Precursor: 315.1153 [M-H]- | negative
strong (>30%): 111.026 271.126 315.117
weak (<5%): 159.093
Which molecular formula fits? C17H17FN2O3
Interpreted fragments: 271.126 C16H16FN2O-; 111.026 C6H4FO-
What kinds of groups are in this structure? carboxylic acid, benzene ring, pyridine, piperidine, aryl fluoride
State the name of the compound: 6-[4-(4-fluorophenoxy)piperidin-1-yl]pyridine-3-carboxylic acid
In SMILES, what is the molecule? O=C(O)c1ccc(N2CCC(Oc3ccc(F)cc3)CC2)nc1
MS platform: Bruker timsTOF Pro 2
Energy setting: 20 eV
CCS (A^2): 189.4
